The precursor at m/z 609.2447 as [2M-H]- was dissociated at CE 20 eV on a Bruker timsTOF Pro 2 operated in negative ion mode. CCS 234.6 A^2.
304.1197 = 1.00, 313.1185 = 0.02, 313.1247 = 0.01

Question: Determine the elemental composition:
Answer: C16H19NO5
Question: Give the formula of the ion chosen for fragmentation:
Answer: C32H37N2O10-
